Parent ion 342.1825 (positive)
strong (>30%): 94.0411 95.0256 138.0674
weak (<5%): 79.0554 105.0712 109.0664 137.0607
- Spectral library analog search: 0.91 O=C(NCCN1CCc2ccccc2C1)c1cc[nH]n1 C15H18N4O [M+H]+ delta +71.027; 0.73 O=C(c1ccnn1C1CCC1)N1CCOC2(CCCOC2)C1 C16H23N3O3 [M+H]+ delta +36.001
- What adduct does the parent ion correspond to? [M+H]+
- Which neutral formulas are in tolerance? C12H29ClN5O2P (+1.4 ppm), C9H21F6N7 (-3.0 ppm), C19H23N3O3 (+3.8 ppm), C14H29FNO5P (-4.4 ppm); 40 CHNOPSFCl formulas within 10 ppm
- Which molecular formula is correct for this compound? C19H23N3O3
- Determine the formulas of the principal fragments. 138.0674 C6H8N3O+; 95.0256 C4H3N2O+; 94.0411 C4H4N3+
- Suggested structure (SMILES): COc1ccc2c(c1)OCCN(C(=O)c1ccnn1C1CCCC1)C2
- MS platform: Bruker timsTOF Pro 2
- CE: 60 eV
